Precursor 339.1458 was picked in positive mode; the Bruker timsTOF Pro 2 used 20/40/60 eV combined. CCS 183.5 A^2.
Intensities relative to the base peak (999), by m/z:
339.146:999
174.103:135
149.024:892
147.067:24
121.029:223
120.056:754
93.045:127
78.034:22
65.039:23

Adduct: [M+H]+
Formula: C18H18N4O3
Smiles: CC(C)C(NC(=O)c1ccc2c(c1)OCO2)c1nnc2ccccn12
